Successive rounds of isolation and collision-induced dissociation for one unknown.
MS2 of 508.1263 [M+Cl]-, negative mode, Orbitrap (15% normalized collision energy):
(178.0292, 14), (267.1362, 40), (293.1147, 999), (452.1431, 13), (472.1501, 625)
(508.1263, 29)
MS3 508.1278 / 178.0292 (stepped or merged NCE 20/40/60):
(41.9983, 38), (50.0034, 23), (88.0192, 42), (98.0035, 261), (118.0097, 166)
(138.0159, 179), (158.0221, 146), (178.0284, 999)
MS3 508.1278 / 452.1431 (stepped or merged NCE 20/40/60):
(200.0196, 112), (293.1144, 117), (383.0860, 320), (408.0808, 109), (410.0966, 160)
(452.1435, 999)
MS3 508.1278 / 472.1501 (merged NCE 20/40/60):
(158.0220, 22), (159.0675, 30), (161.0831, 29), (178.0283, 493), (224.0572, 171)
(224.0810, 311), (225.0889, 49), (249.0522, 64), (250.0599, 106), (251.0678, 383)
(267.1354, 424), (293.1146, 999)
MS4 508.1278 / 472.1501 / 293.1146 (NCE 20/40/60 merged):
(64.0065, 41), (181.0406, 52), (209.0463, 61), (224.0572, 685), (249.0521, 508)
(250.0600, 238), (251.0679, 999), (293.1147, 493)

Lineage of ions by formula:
C22H19ClF4N7O-, minus ClFH2 gives C22H17F3N7O-
C22H19ClF4N7O-, minus ClH gives C22H18F4N7O-
formula	C22H19F4N7O
class	Azoles / Pyrazoles
name	AD80
smiles	n1cnc(N)c2c(-c3ccc(NC(=O)Nc4cc(C(F)(F)F)ccc4F)cc3)nn(C(C)C)c12
